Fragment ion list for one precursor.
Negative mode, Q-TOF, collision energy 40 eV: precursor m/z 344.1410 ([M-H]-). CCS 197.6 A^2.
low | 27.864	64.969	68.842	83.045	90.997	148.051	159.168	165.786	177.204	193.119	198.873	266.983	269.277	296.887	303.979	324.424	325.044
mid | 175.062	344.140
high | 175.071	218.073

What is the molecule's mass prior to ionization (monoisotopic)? 345.1489
Any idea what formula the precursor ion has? C18H19FN3O3-
Which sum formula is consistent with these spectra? C18H20FN3O3
How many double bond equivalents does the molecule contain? 10
Structural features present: carboxylic acid, amide, benzene ring, pyrazole, aryl fluoride
Translate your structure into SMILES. c1(-c2ccc(F)cc2)cc(C(=O)NC2(CC(=O)O)CCCC2)nn1C
